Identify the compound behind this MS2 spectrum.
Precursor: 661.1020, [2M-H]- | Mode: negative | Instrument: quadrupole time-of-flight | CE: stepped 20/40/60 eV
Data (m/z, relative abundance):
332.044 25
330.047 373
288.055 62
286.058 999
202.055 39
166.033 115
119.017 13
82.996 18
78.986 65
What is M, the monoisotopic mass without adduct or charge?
331.0548
Any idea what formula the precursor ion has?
C26H33N2O10S4-
Peak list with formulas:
330.047 C13H16NO5S2-; 286.058 C12H16NO3S2-; 202.055 C8H12NO3S-; 166.033 C8H8NOS-; 78.986 CH3O2S-
Deduce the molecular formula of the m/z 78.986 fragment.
CH3O2S-
Neutral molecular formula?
C13H17NO5S2
Double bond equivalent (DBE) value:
6
Functional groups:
carboxylic acid, amide, sulfone, thiophene
Proposed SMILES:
s1c(C(=O)O)ccc1C(=O)N(C(C)CS(C)(=O)=O)C1CC1
